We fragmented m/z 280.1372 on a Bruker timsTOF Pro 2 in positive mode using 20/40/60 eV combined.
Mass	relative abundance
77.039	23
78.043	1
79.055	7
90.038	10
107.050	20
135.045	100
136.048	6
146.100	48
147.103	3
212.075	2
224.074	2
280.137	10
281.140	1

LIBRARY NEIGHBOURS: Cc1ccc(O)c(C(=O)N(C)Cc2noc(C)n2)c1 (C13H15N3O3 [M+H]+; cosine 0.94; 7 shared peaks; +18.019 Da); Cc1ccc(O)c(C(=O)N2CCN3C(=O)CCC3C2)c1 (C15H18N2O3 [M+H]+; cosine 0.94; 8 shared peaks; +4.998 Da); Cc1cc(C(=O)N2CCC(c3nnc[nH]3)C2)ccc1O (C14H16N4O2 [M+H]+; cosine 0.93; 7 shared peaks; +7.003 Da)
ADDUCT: [M+H]+
CANDIDATE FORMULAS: C8H21N7S2 (-0.2 ppm), C13H15F2N5 (+1.3 ppm), C15H21NO2S (+2.2 ppm), C12H19F2NO4 (+6.1 ppm), C8H18FN7OS (+7.8 ppm); 13 CHNOPSFCl formulas within 10 ppm
FORMULA: C15H21NO2S
FRAGMENTS: 146.100 C7H16NS+; 135.045 C8H7O2+; 107.050 C7H7O+; 90.038 C3H8NS+; 77.039 C6H5+
RDBE: 6
SMILES: Cc1ccc(O)c(C(=O)N2CCSC(C)(C)CC2)c1
